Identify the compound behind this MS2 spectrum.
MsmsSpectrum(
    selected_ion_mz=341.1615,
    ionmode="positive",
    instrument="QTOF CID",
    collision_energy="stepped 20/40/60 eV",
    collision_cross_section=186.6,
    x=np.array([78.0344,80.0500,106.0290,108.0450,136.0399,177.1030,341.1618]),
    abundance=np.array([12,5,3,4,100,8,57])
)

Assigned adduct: [M+H]+. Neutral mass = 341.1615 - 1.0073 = 340.1542 Da.
Searched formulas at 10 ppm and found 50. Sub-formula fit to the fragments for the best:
C11H20N10OS 0.0 ppm, 100%
C15H21FN4O4 -1.4 ppm, 100%
C18H20N4O3 +2.0 ppm, 100%
C16H25N2O4P -2.9 ppm, 100%
C17H25ClN2O3 -3.4 ppm, 100%
Rather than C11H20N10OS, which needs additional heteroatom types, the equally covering C18H20N4O3 is selected (+2.0 ppm, RDBE 11).
Proposed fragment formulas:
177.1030 C10H13N2O+, loss of C8H8N2O2
136.0399 C7H6NO2+, loss of C11H15N3O
108.0450 C6H6NO+, loss of C12H15N3O2
80.0500 C5H6N+, loss of C13H15N3O3
78.0344 C5H4N+, loss of C13H17N3O3
Which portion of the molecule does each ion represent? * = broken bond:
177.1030 *C1CC(=O)N(C)C1c1cccnc1
136.0399 *C(=O)c1cccnc1OC
108.0450 *c1cccnc1OC
80.0500 *c1cccnc1
It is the C18H20N4O3 compound drawn as COc1ncccc1C(=O)NCC1CC(=O)N(C)C1c1cccnc1.
